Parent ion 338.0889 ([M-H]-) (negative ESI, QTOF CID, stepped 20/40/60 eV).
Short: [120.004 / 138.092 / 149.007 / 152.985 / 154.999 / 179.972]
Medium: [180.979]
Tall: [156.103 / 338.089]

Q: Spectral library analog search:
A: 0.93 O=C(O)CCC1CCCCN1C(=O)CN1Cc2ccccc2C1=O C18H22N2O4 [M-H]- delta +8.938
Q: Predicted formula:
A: C16H21NO3S2
Q: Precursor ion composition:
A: C16H20NO3S2-
Q: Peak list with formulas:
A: 180.979 C8H5OS2-; 156.103 C8H14NO2-
Q: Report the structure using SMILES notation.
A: O=C(O)CCC1CCCN(C(=O)C2SCCc3sccc32)C1
